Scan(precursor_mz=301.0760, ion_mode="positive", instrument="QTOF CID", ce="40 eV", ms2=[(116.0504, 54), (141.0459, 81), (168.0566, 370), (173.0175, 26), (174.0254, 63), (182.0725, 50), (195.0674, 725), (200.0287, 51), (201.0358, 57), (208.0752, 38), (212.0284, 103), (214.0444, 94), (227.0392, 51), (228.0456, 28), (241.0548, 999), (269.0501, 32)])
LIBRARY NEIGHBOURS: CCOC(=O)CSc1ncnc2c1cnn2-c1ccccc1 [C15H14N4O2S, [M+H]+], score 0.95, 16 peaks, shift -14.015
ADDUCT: [M+H]+
FORMULA: C14H12N4O2S
RDBE: 11
SMILES: COC(=O)CSc1ncnc2c1cnn2-c1ccccc1
NAME: methyl 2-({1-phenyl-1H-pyrazolo[3,4-d]pyrimidin-4-yl}sulfanyl)acetate
